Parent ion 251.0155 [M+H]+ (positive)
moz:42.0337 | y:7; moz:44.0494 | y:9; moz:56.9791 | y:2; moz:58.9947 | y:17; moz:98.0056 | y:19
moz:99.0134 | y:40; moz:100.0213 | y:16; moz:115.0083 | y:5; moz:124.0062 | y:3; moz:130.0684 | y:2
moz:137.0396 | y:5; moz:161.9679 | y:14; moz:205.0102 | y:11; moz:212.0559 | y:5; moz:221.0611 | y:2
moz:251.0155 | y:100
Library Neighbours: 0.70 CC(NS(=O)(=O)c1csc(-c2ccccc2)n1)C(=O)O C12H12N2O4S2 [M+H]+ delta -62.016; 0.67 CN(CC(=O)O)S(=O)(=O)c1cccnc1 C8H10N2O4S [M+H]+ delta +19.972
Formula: C7H10N2O4S2
Rdbe: 4
Smiles: Cc1ncc(S(=O)(=O)N(C)CC(=O)O)s1
Instrument: Orbitrap ID-X
Collision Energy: stepped or merged NCE 20/45/60
